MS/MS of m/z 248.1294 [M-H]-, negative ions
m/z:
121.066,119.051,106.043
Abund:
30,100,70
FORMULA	C14H19NO3
GROUPS	amide; phenol; alcohol; benzene ring
SMILES	c1cc(O)cc(C(C)C(=O)NC2CCC(O)C2)c1
INSTRUMENT	Bruker timsTOF Pro 2
COLLISION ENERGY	60 eV
CCS	155.0
